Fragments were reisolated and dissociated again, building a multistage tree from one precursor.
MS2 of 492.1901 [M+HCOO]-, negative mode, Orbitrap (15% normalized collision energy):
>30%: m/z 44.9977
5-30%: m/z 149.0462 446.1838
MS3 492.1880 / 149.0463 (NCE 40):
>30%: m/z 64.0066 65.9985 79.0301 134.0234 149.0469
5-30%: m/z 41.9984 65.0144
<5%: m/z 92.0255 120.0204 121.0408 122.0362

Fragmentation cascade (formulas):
C25H26N5O6-, minus C19H21NO5 gives C6H5N4O-
1. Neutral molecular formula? C24H25N5O4
2. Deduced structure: COc1cccc(C(O)CN(Cc2ccccc2)C(=O)Cn2cnc3c(cnn3C)c2=O)c1
